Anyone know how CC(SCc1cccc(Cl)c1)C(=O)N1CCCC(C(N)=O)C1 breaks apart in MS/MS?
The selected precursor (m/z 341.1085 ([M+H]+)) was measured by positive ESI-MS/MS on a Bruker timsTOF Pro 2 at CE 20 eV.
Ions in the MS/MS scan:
peak 341.110 100
peak 129.103 62
peak 324.083 61
peak 125.016 38
peak 112.076 30
peak 166.087 24
peak 185.019 13
peak 296.087 10
peak 151.032 5
peak 84.081 4
peak 155.118 3
